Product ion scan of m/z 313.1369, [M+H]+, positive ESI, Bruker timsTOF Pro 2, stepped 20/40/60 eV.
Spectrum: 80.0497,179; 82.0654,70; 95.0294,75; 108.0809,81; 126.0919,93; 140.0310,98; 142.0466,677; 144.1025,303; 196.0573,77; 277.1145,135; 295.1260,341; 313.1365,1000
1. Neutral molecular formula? C15H18F2N2O3
2. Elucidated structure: O=C1C(N2CC(O)CC2CO)CCN1c1c(F)cccc1F
